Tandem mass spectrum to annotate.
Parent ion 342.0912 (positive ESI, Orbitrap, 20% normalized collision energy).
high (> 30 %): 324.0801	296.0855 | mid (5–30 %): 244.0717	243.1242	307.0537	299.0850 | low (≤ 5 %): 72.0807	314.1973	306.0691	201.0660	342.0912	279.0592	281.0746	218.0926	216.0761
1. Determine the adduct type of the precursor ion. [M+H]+
2. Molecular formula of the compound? C17H15N3O3S
3. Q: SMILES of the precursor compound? O=C(Cc1cccs1)NCc1cccc(-n2ccc(C(=O)O)n2)c1
